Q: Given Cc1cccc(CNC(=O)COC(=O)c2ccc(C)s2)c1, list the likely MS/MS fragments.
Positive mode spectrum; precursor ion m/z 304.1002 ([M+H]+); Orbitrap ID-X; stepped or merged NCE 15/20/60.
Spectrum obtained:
peak 53.0384 / 6
peak 97.0103 / 6 C5H5S+
peak 105.0696 / 11 C8H9+
peak 125.0052 / 100 C6H5OS+
peak 183.0110 / 11 C8H7O3S+
